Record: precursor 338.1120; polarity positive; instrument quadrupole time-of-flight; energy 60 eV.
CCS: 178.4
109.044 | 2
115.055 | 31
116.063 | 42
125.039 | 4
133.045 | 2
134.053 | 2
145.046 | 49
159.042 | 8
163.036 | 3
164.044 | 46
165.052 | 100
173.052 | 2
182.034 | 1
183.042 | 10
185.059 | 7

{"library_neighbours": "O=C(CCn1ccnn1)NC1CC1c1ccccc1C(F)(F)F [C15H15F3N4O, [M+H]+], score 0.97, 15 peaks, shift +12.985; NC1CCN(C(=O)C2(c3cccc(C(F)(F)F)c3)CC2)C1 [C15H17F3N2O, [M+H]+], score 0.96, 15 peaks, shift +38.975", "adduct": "[M+H]+", "formula": "C16H14F3N3O2", "fragments": "183.042 C10H6F3+; 164.044 C7H6N3O2+; 159.042 C8H6F3+", "smiles": "Cc1cc(NC(=O)C2(c3ccc(C(F)(F)F)cc3)CC2)nc(=O)[nH]1"}
